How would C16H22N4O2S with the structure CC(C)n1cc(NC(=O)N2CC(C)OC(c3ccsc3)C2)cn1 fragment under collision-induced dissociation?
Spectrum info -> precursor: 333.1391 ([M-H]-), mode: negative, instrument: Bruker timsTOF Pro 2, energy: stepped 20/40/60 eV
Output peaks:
333.1398  67 = C16H21N4O2S-
182.0644  100 = C9H12NOS-
138.0382  72 = C7H8NS-
136.0223  9 = C7H6NS-
125.0066  16 = C6H5OS-
123.0147  15 = C6H5NS-
111.0276  28 = C6H7S-
110.9911  21 = C5H3OS-
